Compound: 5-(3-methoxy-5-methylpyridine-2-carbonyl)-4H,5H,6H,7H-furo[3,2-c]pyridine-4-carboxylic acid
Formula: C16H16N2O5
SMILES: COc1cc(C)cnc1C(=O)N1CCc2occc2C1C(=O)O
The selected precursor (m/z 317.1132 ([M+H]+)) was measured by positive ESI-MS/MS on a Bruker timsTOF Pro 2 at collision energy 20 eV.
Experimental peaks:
150.0557 (100),
122.0612 (33),
167.0829 (25),
317.1136 (20),
179.0822 (19),
151.0395 (11),
271.1081 (9),
168.0654 (7),
92.0498 (5),
192.0293 (5)
